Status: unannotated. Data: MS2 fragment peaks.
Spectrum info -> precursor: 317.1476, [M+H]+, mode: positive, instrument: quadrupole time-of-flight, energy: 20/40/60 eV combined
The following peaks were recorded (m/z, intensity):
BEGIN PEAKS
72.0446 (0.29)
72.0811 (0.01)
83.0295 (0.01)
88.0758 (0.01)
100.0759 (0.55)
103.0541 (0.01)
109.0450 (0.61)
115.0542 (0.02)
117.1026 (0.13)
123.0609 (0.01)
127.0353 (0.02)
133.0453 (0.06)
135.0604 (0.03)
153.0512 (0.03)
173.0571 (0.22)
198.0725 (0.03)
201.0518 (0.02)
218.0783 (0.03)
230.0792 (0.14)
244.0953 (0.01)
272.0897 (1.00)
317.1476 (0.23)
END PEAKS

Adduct [M+H]+ -> M = 317.1476 - 1.0073 = 316.1403 Da
A 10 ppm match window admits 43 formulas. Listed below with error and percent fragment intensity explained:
C15H19F3N2O2 +1.5 ppm, 98%
C9H21FN4O7 +2.8 ppm, 77%
C18H18F2N2O +5.1 ppm, 89%
The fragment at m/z 173.0571 argues against C18H18F2N2O, since only C15H19F3N2O2 gives a fit, namely C9H8F3+.
Assigned: C15H19F3N2O2; ppm error +1.5; rings + double bonds 6.
Given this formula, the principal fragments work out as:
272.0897 C13H13F3NO2+, loss of dimethylamine or ethylamine (C2H7N)
230.0792 C11H11F3NO+, loss of C4H9NO
198.0725 C10H10F2NO+, loss of C5H10FNO
173.0571 C9H8F3+, loss of C6H12N2O2
153.0512 C9H7F2+, loss of C6H13FN2O2
133.0453 C9H6F+, loss of C6H14F2N2O2
117.1026 C5H13N2O+, loss of C10H7F3O
100.0759 C5H10NO+, loss of C10H10F3NO
72.0446 C3H6NO+, loss of C12H14F3NO
Result: N-[2-(dimethylcarbamoyl)ethyl]-4,4,4-trifluoro-3-phenylbutanamide | C15H19F3N2O2 | CN(C)C(=O)CCNC(=O)CC(c1ccccc1)C(F)(F)F
